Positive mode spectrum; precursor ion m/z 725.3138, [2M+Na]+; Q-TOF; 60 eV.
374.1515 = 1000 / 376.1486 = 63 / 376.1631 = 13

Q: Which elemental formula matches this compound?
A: C17H25N3O3S
